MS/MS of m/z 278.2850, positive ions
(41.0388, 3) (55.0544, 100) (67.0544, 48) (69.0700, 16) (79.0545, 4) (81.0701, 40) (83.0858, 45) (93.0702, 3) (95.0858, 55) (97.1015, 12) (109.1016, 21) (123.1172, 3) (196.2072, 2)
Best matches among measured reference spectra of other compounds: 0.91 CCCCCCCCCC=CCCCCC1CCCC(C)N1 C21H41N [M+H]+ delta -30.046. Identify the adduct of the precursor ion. [M+H]+. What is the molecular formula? C19H35N. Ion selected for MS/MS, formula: C19H36N+. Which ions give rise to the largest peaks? 95.0858 C7H11+; 83.0858 C6H11+; 81.0701 C6H9+; 67.0544 C5H7+; 55.0544 C4H7+. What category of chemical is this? Piperidines. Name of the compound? Perhexiline. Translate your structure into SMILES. C1CCC(C(CC2CCCCN2)C2CCCCC2)CC1. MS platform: Orbitrap ID-X. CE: NCE 60%.
